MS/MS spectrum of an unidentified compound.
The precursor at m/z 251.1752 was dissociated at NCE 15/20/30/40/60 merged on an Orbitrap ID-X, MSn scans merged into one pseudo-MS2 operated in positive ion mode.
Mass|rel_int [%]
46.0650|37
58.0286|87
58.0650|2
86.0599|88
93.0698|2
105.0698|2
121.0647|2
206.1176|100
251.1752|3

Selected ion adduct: [M+H]+. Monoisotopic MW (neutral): 250.1681. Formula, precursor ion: C14H23N2O2+. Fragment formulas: 206.1176 C12H16NO2+; 86.0599 C4H8NO+; 58.0286 C2H4NO+; 46.0650 C2H8N+. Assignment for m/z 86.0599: C4H8NO+. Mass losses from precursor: C2H7N (dimethylamine or ethylamine) to 206.1176. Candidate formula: C14H22N2O2. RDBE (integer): 5. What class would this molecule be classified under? Benzenoids > Benzene and substituted derivatives > Phenoxy compounds. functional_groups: tertiary amine; carbamate; benzene ring. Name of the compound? rivastigmine. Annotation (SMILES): CCN(C)C(=O)Oc1cccc(C(C)N(C)C)c1.
